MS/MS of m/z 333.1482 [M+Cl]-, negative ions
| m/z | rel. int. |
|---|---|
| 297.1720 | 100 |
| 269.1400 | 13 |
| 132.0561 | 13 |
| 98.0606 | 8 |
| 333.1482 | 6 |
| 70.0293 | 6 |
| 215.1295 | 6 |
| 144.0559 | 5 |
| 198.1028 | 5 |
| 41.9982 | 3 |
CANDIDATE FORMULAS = C9H26N6O3S (+0.3 ppm), C17H30S2 (-0.3 ppm), C17H22N4O (-1.9 ppm), C10H19FN10 (+3.3 ppm); 9 CHNOPSFCl formulas within 5 ppm
FORMULA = C17H22N4O
SMILES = O=C(NC1CCN(c2nc3ccccc3[nH]2)CC1)C1CCC1
INSTRUMENT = Orbitrap ID-X
COLLISION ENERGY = NCE 15/20/60 merged
